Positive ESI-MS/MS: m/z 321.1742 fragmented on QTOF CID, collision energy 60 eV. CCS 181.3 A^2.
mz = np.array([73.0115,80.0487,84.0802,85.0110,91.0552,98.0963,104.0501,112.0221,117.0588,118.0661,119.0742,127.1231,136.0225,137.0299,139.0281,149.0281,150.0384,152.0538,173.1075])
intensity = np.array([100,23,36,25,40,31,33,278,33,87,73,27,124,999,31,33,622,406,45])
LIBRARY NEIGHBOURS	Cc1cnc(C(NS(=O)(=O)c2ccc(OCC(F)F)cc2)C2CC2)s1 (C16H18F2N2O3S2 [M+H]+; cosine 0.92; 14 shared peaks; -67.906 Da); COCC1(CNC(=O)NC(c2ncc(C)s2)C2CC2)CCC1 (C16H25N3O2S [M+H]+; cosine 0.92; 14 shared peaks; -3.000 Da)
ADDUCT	[M+H]+
FORMULA	C16H24N4OS
FRAGMENTS	152.0538 C8H10NS+; 150.0384 C8H8NS+; 137.0299 C7H7NS+; 136.0225 C7H6NS+; 112.0221 C5H6NS+
NAME	4-cyclopropyl-N-[cyclopropyl(5-methyl-1,3-thiazol-2-yl)methyl]piperazine-1-carboxamide
SMILES	Cc1cnc(C(NC(=O)N2CCN(C3CC3)CC2)C2CC2)s1
